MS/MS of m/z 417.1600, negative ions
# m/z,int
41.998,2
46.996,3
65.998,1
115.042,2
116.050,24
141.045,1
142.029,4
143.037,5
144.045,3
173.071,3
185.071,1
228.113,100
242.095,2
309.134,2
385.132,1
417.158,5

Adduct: [M-H]-
Candidate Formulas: C20H26N4O4S (-0.5 ppm), C17H30ClF3N2O2S (+1.0 ppm), C21H22N8S (-3.7 ppm); 79 CHNOPSFCl formulas within 5 ppm
Formula: C20H26N4O4S
Groups: ester; amide; methoxy; urea; thioether; benzene ring; indole
Smiles: COC(=O)C(CCSC)NC(=O)N1CCN(C(=O)c2c[nH]c3ccccc23)CC1
Instrument: Orbitrap ID-X, MSn scans merged into one pseudo-MS2
Collision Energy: merged NCE 20/30/40/60
